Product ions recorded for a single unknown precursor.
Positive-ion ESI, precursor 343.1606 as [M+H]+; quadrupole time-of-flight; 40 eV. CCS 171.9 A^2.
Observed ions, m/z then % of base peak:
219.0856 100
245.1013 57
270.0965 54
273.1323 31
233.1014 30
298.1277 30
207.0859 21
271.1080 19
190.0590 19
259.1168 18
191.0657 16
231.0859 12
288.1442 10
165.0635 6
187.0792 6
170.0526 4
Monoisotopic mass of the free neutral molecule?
342.1528
PRECURSOR_FORMULA:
C13H18F3N8+
What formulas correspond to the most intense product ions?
273.1323 C12H16F3N4+; 245.1013 C10H12F3N4+; 219.0856 C8H10F3N4+
Assignment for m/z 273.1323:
C12H16F3N4+
What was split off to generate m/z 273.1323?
CH2N4
Which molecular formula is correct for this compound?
C13H17F3N8
Calculate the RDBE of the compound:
8
Structural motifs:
aniline nitrogen; piperidine; pyrimidine; trifluoromethyl
Tentative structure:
CN(C)c1cc(C(F)(F)F)nc(N2CCCC(c3nnn[nH]3)C2)n1
Structure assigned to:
N,N-dimethyl-2-[3-(1H-1,2,3,4-tetrazol-5-yl)piperidin-1-yl]-6-(trifluoromethyl)pyrimidin-4-amine
